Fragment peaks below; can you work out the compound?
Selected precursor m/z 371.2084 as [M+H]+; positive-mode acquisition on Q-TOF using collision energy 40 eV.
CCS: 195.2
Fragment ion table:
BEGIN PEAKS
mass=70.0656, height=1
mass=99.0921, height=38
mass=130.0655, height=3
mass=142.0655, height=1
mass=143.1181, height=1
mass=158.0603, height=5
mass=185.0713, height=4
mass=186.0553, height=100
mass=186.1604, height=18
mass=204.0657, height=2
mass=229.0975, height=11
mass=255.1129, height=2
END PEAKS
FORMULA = C20H26N4O3
GROUPS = amide, phenol, tertiary amine, benzene ring, pyridine, piperazine
SMILES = Cc1cccc2c(O)c(C(=O)N3CCN(CC(=O)NC(C)C)CC3)cnc12
NAME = 2-[4-(4-hydroxy-8-methylquinoline-3-carbonyl)piperazin-1-yl]-N-(propan-2-yl)acetamide
